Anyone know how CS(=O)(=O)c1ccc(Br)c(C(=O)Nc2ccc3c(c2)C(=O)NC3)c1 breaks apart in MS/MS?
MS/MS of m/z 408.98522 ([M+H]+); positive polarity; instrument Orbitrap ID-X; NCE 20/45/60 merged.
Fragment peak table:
MZ: [97.01052, 98.01828, 107.04883, 132.04420, 150.05451, 171.95175, 181.93602, 182.94380, 184.95940, 186.93884, 260.92141, 408.98530]
intensity: [3, 3, 6, 3, 2, 3, 6, 18, 4, 4, 100, 22]
